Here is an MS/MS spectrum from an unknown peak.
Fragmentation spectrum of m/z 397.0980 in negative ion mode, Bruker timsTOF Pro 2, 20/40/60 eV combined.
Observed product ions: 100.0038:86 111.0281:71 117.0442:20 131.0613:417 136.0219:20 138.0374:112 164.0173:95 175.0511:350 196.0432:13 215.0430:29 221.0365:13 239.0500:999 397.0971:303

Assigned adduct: [M-H]-. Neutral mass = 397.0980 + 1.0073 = 398.1053 Da.
195 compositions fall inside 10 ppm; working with C19H18N4O4S (+1.0 ppm; RDBE 13).
MS2 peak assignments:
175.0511 C9H7N2O2-, loss of C10H10N2O2S
164.0173 C8H6NOS-, loss of C11H11N3O3
138.0374 C7H8NS-, loss of C12H9N3O4
131.0613 C8H7N2-, loss of C11H10N2O4S
100.0038 C3H2NO3-, loss of C16H15N3OS
Bond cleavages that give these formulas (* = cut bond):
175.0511 *OC(=O)Cn1cnc2ccccc21
164.0173 *c1sc2c(c1C(N)=O)CCC2
138.0374 *Nc1sc2c(c1*)CCC2
131.0613 *Cn1cnc2ccccc21
Annotation: NC(=O)c1c(NC(=O)COC(=O)Cn2cnc3ccccc32)sc2c1CCC2, C19H18N4O4S
